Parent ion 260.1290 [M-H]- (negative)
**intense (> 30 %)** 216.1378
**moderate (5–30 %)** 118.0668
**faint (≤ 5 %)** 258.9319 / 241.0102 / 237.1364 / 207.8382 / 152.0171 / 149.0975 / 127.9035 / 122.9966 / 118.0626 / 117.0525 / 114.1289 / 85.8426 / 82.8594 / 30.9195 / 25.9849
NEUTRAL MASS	261.1365
FORMULA	C15H19NO3
FRAGMENTS	216.1378 C14H18NO-; 118.0668 C8H8N-
GROUPS	carboxylic acid; amide; benzene ring
SMILES	CC(C)C(C)C(=O)N1CC(C(=O)O)c2ccccc21
INSTRUMENT	Bruker timsTOF Pro 2
COLLISION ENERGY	stepped 20/40/60 eV
CCS	236.0
